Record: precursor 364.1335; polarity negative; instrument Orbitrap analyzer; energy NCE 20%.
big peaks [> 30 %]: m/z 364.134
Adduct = [M-H]-
Candidate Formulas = C17H23N3O4S (-0.4 ppm), C15H17F2N7O2 (-1.1 ppm), C13H26ClF2NO6 (-2.5 ppm), C17H21ClFN5O (-3.0 ppm); 47 CHNOPSFCl formulas within 5 ppm
Formula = C17H23N3O4S
